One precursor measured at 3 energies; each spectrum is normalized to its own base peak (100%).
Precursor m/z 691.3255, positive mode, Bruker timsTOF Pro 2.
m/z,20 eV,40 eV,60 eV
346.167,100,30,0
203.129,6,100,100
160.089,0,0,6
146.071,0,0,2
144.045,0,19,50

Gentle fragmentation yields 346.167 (C20H20N5O+) as the main ion, while stronger fragmentation makes 203.129 (C11H15N4+) the main ion.
{"adduct": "[2M+H]+", "fragments": "346.167 C20H20N5O+; 203.129 C11H15N4+; 144.045 C9H6NO+", "formula": "C20H19N5O", "name": "2-[4-(1H-indole-3-carbonyl)-1,4-diazepan-1-yl]pyridine-3-carbonitrile", "smiles": "N#Cc1cccnc1N1CCCN(C(=O)c2c[nH]c3ccccc23)CC1"}
